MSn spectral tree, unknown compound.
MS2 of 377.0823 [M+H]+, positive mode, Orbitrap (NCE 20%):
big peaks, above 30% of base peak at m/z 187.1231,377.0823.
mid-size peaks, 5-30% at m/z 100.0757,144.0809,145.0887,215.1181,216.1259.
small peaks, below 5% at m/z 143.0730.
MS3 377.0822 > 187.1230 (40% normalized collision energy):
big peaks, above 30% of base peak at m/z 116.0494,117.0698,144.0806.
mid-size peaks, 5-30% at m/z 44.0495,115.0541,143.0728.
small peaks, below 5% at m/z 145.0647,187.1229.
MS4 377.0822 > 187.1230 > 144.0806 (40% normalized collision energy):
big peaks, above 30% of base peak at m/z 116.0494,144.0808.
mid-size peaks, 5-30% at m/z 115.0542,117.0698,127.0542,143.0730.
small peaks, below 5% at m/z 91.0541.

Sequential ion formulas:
C19H19Cl2N2O2+ -(C7H4Cl2O2)-> C12H15N2+ -(C2H5N)-> C10H10N+
formula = C19H18Cl2N2O2
smiles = CC(Oc1ccc(Cl)cc1Cl)C(=O)NN=C1CCCc2ccccc21
